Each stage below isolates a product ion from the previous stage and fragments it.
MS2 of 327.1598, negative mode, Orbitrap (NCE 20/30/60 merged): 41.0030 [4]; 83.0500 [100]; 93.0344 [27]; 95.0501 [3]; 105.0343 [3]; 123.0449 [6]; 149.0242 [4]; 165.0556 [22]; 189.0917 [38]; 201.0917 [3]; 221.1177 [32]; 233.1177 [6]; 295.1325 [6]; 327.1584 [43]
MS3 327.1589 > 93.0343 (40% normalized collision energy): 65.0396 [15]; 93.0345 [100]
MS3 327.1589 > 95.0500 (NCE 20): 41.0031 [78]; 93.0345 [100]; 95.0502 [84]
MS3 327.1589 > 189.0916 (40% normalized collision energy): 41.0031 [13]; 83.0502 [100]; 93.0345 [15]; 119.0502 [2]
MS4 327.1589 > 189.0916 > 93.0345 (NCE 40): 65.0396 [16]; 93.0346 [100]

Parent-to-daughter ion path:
C20H23O4- -(C14H18O3)-> C6H5O-
C20H23O4- -(C14H16O3)-> C6H7O-
C20H23O4- -(C8H10O2)-> C12H13O2- -(C6H8O)-> C6H5O-
Q: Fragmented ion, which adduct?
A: [M-H]-
Q: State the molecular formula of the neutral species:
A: C20H24O4
Q: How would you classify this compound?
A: Linear diarylheptanoids
Q: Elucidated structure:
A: COC(CCc1ccc(O)cc1)CC(=O)CCc1ccc(O)cc1
